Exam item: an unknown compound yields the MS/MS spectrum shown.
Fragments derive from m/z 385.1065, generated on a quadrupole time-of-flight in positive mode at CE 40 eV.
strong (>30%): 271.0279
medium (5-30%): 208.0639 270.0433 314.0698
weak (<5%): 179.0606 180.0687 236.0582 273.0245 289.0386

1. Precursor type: [M+H]+
2. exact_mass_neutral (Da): 384.0989
3. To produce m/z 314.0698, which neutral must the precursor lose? C3H5NO
4. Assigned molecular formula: C19H17ClN4O3
5. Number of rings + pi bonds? 13
6. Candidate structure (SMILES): N1CCN(C(=O)c2cc(-c3ccco3)n(-c3ccc(Cl)cc3)n2)C(C)C1=O
